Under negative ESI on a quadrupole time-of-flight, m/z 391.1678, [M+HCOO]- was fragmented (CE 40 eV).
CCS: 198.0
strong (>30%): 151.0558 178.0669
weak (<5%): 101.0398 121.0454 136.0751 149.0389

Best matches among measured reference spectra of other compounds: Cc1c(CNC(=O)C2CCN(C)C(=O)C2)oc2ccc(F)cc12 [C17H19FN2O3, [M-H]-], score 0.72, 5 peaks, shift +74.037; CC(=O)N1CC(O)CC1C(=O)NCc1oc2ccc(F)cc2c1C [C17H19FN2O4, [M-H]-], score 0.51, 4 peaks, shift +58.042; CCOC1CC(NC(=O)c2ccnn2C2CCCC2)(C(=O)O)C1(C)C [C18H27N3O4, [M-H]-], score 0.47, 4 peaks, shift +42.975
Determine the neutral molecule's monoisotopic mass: 346.1693
MolecularFormula: C19H23FN2O3
Main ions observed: 178.0669 C10H9FNO-; 121.0454 C8H6F-; 101.0398 C8H5-
Enter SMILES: Cc1c(CNC(=O)NC2CCOC(C3CC3)C2)oc2ccc(F)cc12
